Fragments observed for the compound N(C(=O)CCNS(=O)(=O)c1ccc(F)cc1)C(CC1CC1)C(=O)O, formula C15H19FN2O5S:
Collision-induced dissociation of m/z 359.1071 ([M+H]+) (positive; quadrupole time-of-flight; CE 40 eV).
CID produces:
158.992 (100), 95.030 (32), 188.018 (21), 84.082 (19), 123.037 (5)
Collision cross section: 180.9
